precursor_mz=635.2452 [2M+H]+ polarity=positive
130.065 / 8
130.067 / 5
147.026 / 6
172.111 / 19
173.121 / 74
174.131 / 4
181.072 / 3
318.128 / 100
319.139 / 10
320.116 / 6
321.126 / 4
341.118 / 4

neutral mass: 317.1198
formula: C16H19N3O2S
precursor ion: C32H39N6O4S2+
fragments: 173.121 C12H15N+; 172.111 C12H14N+; 130.065 C9H8N+
groups: aniline nitrogen; sulfonamide; benzene ring; pyrazole
smiles: Cn1cc(S(=O)(=O)N2CC3(CCCC3)c3ccccc32)cn1
instrument: Bruker timsTOF Pro 2
collision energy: stepped 20/40/60 eV
